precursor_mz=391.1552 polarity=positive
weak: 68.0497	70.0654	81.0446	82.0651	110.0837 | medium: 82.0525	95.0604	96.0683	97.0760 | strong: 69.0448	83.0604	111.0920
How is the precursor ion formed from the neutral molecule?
[M+H]+
What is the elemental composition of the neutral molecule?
C17H22N6O3S
Annotate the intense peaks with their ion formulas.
111.0920 C6H11N2+; 83.0604 C4H7N2+; 69.0448 C3H5N2+
Q: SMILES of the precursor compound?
CCc1noc2ncc(S(=O)(=O)N3CCN(CC)C(c4ncc[nH]4)C3)cc12
Which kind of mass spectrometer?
Bruker timsTOF Pro 2
CE:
60 eV
Collision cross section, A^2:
194.2
